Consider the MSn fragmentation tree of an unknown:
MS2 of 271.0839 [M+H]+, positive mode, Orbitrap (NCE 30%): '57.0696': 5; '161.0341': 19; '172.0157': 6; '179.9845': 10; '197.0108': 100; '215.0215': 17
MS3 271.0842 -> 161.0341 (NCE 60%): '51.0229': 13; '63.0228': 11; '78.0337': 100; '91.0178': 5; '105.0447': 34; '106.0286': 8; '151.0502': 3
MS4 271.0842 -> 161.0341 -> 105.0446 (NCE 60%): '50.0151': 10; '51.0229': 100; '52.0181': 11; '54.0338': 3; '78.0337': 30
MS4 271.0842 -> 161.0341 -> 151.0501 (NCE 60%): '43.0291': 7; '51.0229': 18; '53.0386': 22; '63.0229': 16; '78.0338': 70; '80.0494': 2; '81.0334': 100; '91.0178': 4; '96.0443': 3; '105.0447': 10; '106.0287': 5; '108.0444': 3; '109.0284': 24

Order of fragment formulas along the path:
C12H16ClN2O3+ -(C4H11ClO)-> C8H5N2O2+ -(C2O2)-> C6H5N2+
- Molecular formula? C12H15ClN2O3
- Any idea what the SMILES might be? CC(C)(C)NC(=O)Nc1cc(C(=O)O)ccc1Cl
- Compound: 3-[(tert-butylcarbamoyl)amino]-4-chlorobenzoic acid
